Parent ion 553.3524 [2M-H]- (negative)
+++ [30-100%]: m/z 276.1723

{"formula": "C15H23N3O2", "fragments": "276.1723 C15H22N3O2-", "instrument": "Bruker timsTOF Pro 2", "collision_energy": "20 eV", "ccs": "239.8"}
